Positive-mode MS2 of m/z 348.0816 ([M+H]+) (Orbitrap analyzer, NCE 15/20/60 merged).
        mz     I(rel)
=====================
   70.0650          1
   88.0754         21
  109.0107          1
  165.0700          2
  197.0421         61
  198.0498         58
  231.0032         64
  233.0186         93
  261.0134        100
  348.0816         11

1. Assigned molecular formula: C18H18ClNO2S
2. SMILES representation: c1(Sc2ccccc2)ccc(Cl)cc1CC(=O)N1CCOCC1
3. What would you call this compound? 4-{[5-chloro-2-(phenylsulfanyl)phenyl]acetyl}morpholine
